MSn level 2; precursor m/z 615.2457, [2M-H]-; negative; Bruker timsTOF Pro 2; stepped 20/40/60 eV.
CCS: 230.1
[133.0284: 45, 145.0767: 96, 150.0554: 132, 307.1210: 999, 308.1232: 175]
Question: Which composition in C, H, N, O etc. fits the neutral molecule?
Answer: C17H16N4O2
Question: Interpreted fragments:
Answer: 307.1210 C17H15N4O2-; 150.0554 C8H8NO2-; 133.0284 C8H5O2-
Question: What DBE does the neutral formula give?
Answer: 12
Question: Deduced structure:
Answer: O=C(Cc1ccccc1O)NCc1cn(-c2ccccc2)nn1
